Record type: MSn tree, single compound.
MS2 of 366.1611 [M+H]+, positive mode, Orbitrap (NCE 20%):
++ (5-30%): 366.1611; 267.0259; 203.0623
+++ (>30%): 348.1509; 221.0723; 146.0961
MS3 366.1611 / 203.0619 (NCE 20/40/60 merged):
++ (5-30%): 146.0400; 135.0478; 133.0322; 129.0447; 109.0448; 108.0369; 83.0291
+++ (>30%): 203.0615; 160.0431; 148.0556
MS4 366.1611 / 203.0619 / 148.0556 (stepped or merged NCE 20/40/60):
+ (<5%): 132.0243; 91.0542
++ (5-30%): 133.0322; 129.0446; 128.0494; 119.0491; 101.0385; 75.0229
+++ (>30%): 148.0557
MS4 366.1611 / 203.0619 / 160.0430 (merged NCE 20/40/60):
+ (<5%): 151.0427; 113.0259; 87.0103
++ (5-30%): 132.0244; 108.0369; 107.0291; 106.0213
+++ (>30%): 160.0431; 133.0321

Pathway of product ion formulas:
C21H21FN3O2+, minus C10H13NO gives C11H8FN2O+, minus C2HNO gives C9H7FN+
C21H21FN3O2+, minus C10H13NO gives C11H8FN2O+, minus C2H3O gives C9H5FN2+
{"formula": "C21H20FN3O2", "smiles": "Cc1cc(F)ccc1-n1ccc(C(=O)N2CCc3ccccc3C2CO)n1"}
